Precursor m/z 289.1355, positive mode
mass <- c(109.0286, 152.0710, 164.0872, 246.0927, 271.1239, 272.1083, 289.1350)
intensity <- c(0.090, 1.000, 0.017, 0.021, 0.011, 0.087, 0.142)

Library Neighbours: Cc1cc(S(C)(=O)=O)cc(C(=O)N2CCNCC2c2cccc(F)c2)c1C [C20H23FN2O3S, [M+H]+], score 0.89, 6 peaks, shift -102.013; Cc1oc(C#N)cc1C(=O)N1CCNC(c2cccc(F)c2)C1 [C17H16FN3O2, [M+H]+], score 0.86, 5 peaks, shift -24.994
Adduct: [M+H]+
Candidate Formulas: C18H21ClO (+0.5 ppm), C10H23Cl2FN4 (-0.5 ppm), C16H17FN2O2 (+2.8 ppm), C9H14F2N8O (+8.2 ppm), C11H15F3N6 (-9.7 ppm); 26 CHNOPSFCl formulas within 10 ppm
Formula: C16H17FN2O2
Precursor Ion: C16H18FN2O2+
Fragments: 272.1083 C16H15FNO2+, 152.0710 C8H10NO2+, 109.0286 C6H5O2+
Groups: amide; secondary amine; benzene ring; piperazine; furan; aryl fluoride
Smiles: c1coc(C(=O)N2CCNC(c3cccc(F)c3)C2)c1C
Instrument: Bruker timsTOF Pro 2
Collision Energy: 20 eV
Ccs: 170.5
